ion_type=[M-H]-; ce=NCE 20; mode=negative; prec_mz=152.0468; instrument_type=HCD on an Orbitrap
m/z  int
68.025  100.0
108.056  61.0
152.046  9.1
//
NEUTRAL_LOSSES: CO2 (carbon dioxide) to 108.056. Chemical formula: C6H7N3O2. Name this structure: 1-(Triazol-2-yl)cyclopropane-1-carboxylic acid. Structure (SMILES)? n1(C2(C(=O)O)CC2)nccn1.
